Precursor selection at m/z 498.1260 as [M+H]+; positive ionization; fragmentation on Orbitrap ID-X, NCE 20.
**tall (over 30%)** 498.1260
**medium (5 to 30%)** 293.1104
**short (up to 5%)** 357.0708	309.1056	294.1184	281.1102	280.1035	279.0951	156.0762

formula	C23H23N5O4S2
smiles	CCc1ccc(-c2csc(Nc3ccc(S(=O)(=O)Nc4cc(OC)nc(OC)n4)cc3)n2)cc1
